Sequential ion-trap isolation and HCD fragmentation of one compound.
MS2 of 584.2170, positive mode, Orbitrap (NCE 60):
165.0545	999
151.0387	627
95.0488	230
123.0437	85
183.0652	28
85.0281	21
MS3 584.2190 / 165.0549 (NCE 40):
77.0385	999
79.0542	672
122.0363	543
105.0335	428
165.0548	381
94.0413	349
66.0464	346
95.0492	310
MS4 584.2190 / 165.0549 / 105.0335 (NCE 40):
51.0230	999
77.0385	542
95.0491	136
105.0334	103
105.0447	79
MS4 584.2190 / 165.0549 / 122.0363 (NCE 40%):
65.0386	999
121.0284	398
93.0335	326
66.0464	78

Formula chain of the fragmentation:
C23H38NO16+, minus C14H29NO13 gives C9H9O3+, minus C2H4O2 gives C7H5O+
C23H38NO16+, minus C14H29NO13 gives C9H9O3+, minus C2H3O gives C7H6O2+
- Anyone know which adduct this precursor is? [M+NH4]+
- Which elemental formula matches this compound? C23H34O16
- What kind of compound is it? Prenol lipids / Terpene glycosides
- Pathway/superclass/class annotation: Terpenoids > Monoterpenoids > Secoiridoid monoterpenoids
- Structure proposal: CC=C1C(OC2OC(CO)C(O)C(O)C2O)OC=C(C(=O)OC)C1CC(=O)OC1OC(CO)C(O)C(O)C1O
- Identified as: Methyl glucooleoside
